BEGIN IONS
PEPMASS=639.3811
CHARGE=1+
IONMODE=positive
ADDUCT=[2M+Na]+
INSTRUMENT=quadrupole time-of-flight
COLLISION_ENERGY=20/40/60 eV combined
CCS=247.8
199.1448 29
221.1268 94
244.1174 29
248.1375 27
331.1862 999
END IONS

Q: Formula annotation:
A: C14H24N6O2
Q: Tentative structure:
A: CN(C)C(=O)CC1(O)CCCN(Cc2nnnn2C2CC2)C1
